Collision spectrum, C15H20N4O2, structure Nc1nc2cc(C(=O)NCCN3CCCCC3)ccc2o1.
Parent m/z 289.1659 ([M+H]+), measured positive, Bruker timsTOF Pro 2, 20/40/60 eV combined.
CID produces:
s, over 30% at m/z 133.0405 [C7H5N2O+], 161.0353 [C8H5N2O2+], 204.0778 [C10H10N3O2+], 289.1663 [C15H21N4O2+].
m, 5 to 30% at m/z 78.0352, 105.0457 [C6H5N2+].
w, up to 5% at m/z 106.0295, 112.1128 [C7H14N+].
